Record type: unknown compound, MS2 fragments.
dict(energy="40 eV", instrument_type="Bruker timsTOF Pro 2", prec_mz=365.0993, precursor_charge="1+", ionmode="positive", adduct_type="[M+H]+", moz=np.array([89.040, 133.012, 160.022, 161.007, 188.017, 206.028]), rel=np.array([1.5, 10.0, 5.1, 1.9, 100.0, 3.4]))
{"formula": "C17H20N2O3S2", "smiles": "C1CC(S(=O)(=O)CC)CCN1C(=O)c1ncsc1-c1ccccc1"}
